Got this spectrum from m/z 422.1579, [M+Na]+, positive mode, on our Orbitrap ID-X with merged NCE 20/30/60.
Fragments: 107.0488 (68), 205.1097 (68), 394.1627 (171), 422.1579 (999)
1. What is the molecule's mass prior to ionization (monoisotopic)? 399.1682
2. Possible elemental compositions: C22H25NO6 (+1.2 ppm), C23H21N5O2 (-2.1 ppm), C14H28F2N5O2PS (+4.4 ppm); 46 CHNOPSFCl formulas within 5 ppm
3. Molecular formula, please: C22H25NO6
4. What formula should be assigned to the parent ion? C22H25NNaO6+
5. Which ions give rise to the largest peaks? 394.1627 C21H25NNaO5+, 205.1097 C12H15NO2+, 107.0488 C7H7O+
6. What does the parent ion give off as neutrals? CO (carbon monoxide) to 394.1627
7. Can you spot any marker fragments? 107.0488 = hydroxybenzyl
8. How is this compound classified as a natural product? Alkaloids > Tyrosine alkaloids > Phenethylisoquinoline alkaloids
9. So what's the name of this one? colchicine
10. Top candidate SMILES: COc1cc2c(c(OC)c1OC)-c1ccc(OC)c(=O)cc1C(NC(C)=O)CC2
11. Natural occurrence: Colchicum autumnale, Colchicum speciosum, Colchicum ritchii, Colchicum bulbocodium, among others
